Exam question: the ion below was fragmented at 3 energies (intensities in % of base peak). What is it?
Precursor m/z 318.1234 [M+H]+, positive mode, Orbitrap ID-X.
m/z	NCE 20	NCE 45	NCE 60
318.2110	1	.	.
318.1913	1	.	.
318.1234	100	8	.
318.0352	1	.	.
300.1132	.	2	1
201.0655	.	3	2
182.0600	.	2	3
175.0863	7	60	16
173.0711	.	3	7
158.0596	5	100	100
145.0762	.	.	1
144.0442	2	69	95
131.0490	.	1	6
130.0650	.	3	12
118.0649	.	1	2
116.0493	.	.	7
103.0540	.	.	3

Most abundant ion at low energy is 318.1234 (C19H16N3O2+); at high energy it is 158.0596 (C10H8NO+).
Q: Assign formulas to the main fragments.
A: 175.0863 C10H11N2O+, 158.0596 C10H8NO+, 144.0442 C9H6NO+, 130.0650 C9H8N+
Q: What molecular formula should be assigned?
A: C19H15N3O2
Q: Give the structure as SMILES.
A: O=C(NCc1ccc(-c2ccoc2)nc1)c1c[nH]c2ccccc12
